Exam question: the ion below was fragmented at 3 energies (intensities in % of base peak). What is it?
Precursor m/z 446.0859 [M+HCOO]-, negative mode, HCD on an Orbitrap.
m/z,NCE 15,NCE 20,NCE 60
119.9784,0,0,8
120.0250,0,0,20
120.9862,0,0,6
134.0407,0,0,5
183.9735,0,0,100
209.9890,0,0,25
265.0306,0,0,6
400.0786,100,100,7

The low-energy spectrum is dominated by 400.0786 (C19H16ClFN5S-), the high-energy spectrum by 183.9735 (C6H3ClN3S-).
{"formula": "C19H17ClFN5S", "class": "Benzylpiperidines", "smiles": "c1(CN2CCC(Nc3ncnc4sc(Cl)cc34)CC2)ccc(F)c(C#N)c1"}
